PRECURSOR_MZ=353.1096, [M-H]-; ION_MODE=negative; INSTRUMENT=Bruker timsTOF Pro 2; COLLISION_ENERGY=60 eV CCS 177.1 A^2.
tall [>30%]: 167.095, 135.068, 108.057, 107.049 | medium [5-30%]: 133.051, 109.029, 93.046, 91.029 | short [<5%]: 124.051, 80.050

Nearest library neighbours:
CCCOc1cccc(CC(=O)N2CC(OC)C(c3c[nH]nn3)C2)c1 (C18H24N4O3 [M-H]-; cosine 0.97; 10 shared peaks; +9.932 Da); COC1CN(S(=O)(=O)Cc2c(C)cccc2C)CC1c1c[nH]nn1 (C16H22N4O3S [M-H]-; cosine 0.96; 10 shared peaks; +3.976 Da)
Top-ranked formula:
C15H19FN4O3S
From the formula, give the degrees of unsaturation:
8
Compound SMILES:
COC1CN(S(=O)(=O)Cc2ccc(C)cc2F)CC1c1c[nH]nn1
